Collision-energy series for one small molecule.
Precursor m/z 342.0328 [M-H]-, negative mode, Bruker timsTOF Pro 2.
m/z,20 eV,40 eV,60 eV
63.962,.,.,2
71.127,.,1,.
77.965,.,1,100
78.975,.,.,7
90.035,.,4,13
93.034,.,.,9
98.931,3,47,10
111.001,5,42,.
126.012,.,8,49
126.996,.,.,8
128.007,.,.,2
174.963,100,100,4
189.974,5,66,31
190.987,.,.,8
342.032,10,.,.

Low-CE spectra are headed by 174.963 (C6H4ClO2S-); high-CE spectra are headed by 77.965 (NO2S-).
Fragments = 189.974 C6H5ClNO2S-, 174.963 C6H4ClO2S-, 111.001 C6H4Cl-, 90.035 C6H4N-, 77.965 NO2S-
Formula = C13H14ClN3O4S
Name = 2-(2-chlorobenzenesulfonamido)-2-(1,5-dimethyl-1H-pyrazol-4-yl)acetic acid
Smiles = Cc1c(C(NS(=O)(=O)c2ccccc2Cl)C(=O)O)cnn1C
